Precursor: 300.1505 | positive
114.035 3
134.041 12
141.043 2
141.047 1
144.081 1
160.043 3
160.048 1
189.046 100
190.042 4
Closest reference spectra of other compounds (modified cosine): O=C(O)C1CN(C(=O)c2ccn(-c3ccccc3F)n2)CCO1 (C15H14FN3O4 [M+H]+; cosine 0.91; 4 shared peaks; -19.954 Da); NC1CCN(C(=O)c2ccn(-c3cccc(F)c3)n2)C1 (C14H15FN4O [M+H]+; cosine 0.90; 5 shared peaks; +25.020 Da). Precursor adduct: [M+H-NH3]+. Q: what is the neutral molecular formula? C17H21FN4O. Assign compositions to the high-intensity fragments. 189.046 C10H6FN2O+. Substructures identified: amide; primary amine; benzene ring; piperidine; pyrazole; aryl fluoride. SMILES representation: CC(N)C1CCCN(C(=O)c2ccn(-c3ccccc3F)n2)C1. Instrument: Bruker timsTOF Pro 2. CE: 40 eV. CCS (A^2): 168.7.
